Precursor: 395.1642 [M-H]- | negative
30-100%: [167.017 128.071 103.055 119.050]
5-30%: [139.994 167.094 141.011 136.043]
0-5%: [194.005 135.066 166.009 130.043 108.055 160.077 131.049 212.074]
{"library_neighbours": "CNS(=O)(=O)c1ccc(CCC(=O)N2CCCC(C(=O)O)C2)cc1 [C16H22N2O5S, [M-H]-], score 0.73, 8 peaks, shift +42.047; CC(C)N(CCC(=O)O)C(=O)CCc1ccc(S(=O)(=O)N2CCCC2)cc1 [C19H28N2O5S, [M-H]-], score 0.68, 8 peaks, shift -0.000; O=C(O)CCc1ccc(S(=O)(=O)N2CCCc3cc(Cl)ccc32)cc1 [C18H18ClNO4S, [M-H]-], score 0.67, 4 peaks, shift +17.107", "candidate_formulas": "C19H28N2O5S (-1.1 ppm), C12H22F6N6O2 (+1.6 ppm), C18H31F2O3PS (+3.8 ppm), C16H30Cl2N4O3 (+5.0 ppm); 112 CHNOPSFCl formulas within 10 ppm", "formula": "C19H28N2O5S", "fragments": "167.017 C8H7O2S-; 139.994 C6H4O2S-; 136.043 C4H10NO2S-; 128.071 C6H10NO2-; 119.050 C8H7O-; 103.055 C8H7-", "groups": "carboxylic acid, amide, sulfonamide, benzene ring, pyrrolidine", "smiles": "CCN(CC)S(=O)(=O)c1ccc(CCC(=O)N2CCC(C)(C(=O)O)C2)cc1", "instrument": "Bruker timsTOF Pro 2", "collision_energy": "60 eV", "ccs": "186.1"}
